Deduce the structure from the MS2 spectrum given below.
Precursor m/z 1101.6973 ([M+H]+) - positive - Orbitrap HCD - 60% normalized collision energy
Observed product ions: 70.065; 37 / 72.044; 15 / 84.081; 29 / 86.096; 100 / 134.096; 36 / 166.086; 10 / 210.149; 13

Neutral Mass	1100.6886
Precursor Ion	C60H93N8O11+
Fragments	86.096 C5H12N+, 70.065 C4H8N+
Diagnostic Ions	86.096 = leucine/isoleucine immonium, 70.065 = pyrrolinium (proline/pyrrolidine immonium)
Formula	C60H92N8O11
Rdbe	19
Class	Peptidomimetics
Groups	lactone; lactam; alcohol; benzene ring; pyrrolidine
Name	Aureobasidin A
Smiles	CCC(C)C1NC(=O)C2CCCN2C(=O)C(Cc2ccccc2)N(C)C(=O)C(Cc2ccccc2)NC(=O)C(C(C)C)N(C)C(=O)C(C(C)CC)OC(=O)C(C(C)(C)O)N(C)C(=O)C(CC(C)C)NC(=O)C(C(C)C)N(C)C1=O
Main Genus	Aureobasidium
